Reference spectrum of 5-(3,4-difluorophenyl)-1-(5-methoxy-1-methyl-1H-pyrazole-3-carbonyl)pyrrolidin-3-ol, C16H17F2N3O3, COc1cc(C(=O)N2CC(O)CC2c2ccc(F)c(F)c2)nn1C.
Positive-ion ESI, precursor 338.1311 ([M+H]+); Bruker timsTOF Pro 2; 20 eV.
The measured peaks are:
big peaks | 139.0512 / 198.0880 [C8H12N3O3+]
mid-size peaks | 320.1212 [C16H16F2N3O2+] / 338.1311 [C16H18F2N3O3+]
small peaks | 302.1109 [C16H14F2N3O+]
